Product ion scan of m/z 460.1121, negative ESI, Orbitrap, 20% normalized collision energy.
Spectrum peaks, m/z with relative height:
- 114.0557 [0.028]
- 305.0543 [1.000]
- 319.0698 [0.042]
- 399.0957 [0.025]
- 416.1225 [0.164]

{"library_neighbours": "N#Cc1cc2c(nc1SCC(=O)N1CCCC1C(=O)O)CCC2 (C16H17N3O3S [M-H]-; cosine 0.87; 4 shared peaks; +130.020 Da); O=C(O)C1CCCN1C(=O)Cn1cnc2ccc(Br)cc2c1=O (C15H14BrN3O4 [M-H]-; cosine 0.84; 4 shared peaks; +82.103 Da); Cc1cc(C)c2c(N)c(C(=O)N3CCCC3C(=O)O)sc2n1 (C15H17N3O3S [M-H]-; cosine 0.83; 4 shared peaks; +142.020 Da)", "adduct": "[M-H]-", "candidate_formulas": "C13H25Cl2N7O7 (+0.3 ppm), C25H20FN3O3S (-3.4 ppm), C11H21ClF5N7O5 (-4.1 ppm); 158 CHNOPSFCl formulas within 5 ppm", "formula": "C25H20FN3O3S", "precursor_ion": "C25H19FN3O3S-", "fragments": "416.1225 C24H19FN3OS-, 319.0698 C19H12FN2S-, 305.0543 C18H10FN2S-", "neutral_losses": "CO2 (carbon dioxide) to 416.1225", "smiles": "N#Cc1c(-c2ccc(F)cc2)cc(-c2ccccc2)nc1SCC(=O)N1CCCC1C(=O)O"}
